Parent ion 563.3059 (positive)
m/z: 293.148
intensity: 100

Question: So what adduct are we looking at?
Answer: [2M+Na]+
Question: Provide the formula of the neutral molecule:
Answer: C13H22N2O4
Question: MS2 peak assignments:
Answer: 293.148 C13H22N2NaO4+
Question: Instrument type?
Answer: Bruker timsTOF Pro 2
Question: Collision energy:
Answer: 40 eV
Question: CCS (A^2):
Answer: 225.1
